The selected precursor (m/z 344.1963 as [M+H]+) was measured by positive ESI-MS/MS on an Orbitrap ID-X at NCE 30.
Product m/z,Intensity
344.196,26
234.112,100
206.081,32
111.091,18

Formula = C19H25N3O3
Fragments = 234.112 C13H16NO3+, 206.081 C11H12NO3+, 111.091 C6H11N2+
Groups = ester, ketone, pyrazole
Smiles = O=C(OCC)C1=C(C)NC2=C(C(=O)CCC2)C1c1cnn(CC)c1C
